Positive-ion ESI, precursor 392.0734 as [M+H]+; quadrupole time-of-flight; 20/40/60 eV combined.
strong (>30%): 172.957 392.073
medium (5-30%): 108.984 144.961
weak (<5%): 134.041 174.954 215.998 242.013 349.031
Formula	C19H16Cl2FN3O
Smiles	N#Cc1ccc(F)cc1CN1CCN(C(=O)c2cccc(Cl)c2Cl)CC1
